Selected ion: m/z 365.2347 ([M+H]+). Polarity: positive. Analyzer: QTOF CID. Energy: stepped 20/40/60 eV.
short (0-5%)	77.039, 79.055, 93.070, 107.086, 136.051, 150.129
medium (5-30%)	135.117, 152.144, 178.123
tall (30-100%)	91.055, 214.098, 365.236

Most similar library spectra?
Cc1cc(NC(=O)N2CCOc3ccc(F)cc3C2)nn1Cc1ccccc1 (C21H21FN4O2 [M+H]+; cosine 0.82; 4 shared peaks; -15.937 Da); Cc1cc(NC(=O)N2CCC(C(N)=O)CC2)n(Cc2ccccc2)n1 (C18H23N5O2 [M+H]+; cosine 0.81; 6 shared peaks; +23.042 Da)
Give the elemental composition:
C22H28N4O
Which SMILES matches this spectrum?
Cc1cc(NC(=O)N2CC3CC4CC(C3)CC2C4)n(Cc2ccccc2)n1
